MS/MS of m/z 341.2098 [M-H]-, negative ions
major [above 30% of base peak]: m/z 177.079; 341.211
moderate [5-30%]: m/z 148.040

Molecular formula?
C18H26N6O
Interpreted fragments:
177.079 C8H9N4O-; 148.040 C6H4N4O-
Enter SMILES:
CC(C)(C)n1nc(C(=O)Nc2nnc(C3CCCC3)[nH]2)cc1C1CC1
MS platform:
Bruker timsTOF Pro 2
CE:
20/40/60 eV combined
CCS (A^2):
203.6
